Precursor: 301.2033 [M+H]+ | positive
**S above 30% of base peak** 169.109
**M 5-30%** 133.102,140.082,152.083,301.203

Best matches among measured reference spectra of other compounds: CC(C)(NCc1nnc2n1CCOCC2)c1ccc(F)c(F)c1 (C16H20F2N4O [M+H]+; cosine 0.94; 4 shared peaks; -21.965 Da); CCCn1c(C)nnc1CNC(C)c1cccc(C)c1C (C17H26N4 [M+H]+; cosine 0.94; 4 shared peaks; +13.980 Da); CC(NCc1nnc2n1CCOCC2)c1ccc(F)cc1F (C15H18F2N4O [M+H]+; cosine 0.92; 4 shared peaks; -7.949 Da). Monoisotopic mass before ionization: 300.1950. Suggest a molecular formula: C17H24N4O. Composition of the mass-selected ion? C17H25N4O+. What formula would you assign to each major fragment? 169.109 C7H13N4O+; 152.083 C7H10N3O+; 140.082 C6H10N3O+; 133.102 C10H13+. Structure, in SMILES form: C(NC(C)c1ccc(C)c(C)c1)c1nnc2n1CCOCC2. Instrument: Bruker timsTOF Pro 2. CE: 20 eV. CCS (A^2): 168.0.
